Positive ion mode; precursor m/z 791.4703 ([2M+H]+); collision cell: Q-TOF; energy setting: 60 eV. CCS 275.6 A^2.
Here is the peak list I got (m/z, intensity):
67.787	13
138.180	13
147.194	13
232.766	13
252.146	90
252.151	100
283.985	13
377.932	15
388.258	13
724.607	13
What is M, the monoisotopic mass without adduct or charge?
395.2321
Anyone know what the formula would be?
C22H29N5O2
Main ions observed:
252.146 C11H18N5O2+
What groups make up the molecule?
methoxy, urea, benzene ring, piperidine, pyrimidine
SMILES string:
COc1ccnc(NC2CCN(C(=O)NC(c3ccccc3)C3CCC3)CC2)n1
